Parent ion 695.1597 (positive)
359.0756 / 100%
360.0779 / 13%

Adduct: [2M+Na]+
Formula: C15H14F2N4OS
Instrument: Bruker timsTOF Pro 2
Collision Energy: 20 eV
Ccs: 257.8
